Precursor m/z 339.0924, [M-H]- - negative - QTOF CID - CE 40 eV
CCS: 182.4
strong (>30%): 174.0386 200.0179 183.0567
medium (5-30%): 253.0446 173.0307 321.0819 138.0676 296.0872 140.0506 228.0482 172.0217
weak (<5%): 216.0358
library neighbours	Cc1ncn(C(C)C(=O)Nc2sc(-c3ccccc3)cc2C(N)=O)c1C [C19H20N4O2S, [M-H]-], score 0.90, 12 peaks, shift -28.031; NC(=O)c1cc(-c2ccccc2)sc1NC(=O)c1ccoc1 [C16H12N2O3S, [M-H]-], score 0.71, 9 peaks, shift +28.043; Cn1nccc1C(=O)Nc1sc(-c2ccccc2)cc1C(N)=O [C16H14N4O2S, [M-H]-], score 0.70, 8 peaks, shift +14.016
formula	C17H16N4O2S
rdbe	12
groups	amide; benzene ring; thiophene; pyrazole
smiles	CC(C(=O)Nc1sc(-c2ccccc2)cc1C(N)=O)n1cccn1
